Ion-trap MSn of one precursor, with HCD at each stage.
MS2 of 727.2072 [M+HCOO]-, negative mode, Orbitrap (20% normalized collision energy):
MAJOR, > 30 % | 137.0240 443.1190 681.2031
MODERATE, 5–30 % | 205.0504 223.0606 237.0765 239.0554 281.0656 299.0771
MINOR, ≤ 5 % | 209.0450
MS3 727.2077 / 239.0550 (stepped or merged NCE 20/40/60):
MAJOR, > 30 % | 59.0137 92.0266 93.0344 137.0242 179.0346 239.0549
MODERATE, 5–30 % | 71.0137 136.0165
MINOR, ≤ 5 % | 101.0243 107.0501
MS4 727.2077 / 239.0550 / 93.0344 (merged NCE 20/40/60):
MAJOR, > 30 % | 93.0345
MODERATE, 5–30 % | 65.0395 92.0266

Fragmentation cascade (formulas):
C32H39O19-, minus C21H28O13 gives C11H11O6-, minus C5H6O5 gives C6H5O-
Question: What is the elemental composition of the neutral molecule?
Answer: C31H38O17
Question: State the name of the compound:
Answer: Tenuifoliside A
Question: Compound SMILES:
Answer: COc1cc(C=CC(=O)OC2C(O)C(CO)OC2(CO)OC2OC(COC(=O)c3ccc(O)cc3)C(O)C(O)C2O)cc(OC)c1OC
Question: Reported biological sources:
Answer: Polygala tenuifolia, Polygala sibirica
